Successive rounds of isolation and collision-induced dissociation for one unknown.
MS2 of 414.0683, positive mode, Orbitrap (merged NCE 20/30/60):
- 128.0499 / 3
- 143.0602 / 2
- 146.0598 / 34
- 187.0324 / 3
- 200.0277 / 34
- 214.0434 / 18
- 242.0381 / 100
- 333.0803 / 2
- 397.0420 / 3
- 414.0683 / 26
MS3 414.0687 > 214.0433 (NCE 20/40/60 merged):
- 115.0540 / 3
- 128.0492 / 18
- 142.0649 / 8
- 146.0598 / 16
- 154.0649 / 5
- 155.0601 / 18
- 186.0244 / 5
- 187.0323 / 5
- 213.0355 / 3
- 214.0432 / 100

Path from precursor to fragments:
C18H16N5O3S2+ -(C7H8N2O3S)-> C11H8N3S+
Adduct	[M+H]+
Formula	C18H15N5O3S2
Smiles	NS(=O)(=O)c1ccc(NC(=O)CSc2nnc3ccc4ccccc4n23)cc1
